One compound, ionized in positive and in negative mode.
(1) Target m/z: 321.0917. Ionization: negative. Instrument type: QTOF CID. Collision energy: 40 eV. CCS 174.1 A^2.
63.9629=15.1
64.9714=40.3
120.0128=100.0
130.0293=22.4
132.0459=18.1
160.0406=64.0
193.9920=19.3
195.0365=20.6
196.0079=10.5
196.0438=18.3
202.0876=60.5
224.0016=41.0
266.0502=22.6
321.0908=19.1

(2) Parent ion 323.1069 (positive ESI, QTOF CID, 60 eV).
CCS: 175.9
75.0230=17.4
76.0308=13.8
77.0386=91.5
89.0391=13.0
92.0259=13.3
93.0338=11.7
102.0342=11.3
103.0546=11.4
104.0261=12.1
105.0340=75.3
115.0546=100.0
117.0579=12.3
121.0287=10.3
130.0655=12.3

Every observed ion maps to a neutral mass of 322.0990 from 321.0917 as [M-H]-, 322.0996 from 323.1069 as [M+H]+.
Predicted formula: C15H18N2O4S
Can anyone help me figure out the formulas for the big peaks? from the [M-H]- precursor, 266.0502 C12H12NO4S-, 202.0876 C12H12NO2-, 195.0365 C9H9NO2S-, 120.0128 C3H6NO2S-, 64.9714 HO2S-
Can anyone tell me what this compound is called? 3-{3-oxa-6-azabicyclo[3.1.1]heptane-6-carbonyl}-N-(prop-2-en-1-yl)benzene-1-sulfonamide
Please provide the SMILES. c1c(C(=O)N2C3COCC2C3)cccc1S(=O)(=O)NCC=C
